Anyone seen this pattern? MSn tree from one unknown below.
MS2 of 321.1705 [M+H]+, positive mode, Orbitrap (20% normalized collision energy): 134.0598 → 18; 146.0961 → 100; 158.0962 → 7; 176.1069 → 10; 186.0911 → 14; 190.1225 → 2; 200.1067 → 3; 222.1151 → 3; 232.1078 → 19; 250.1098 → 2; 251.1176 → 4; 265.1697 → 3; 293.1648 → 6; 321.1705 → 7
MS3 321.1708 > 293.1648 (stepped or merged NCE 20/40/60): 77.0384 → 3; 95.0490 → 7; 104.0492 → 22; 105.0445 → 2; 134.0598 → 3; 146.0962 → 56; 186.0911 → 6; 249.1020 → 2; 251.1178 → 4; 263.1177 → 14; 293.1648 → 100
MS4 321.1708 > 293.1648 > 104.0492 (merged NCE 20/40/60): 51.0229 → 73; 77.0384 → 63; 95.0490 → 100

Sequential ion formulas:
C19H21N4O+ -(N2)-> C19H21N2O+ -(C12H15NO)-> C7H6N+
Question: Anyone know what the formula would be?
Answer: C19H20N4O
Question: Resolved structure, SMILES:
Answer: CCCc1c(C(=O)N(C)c2ccccc2)nnn1-c1ccccc1
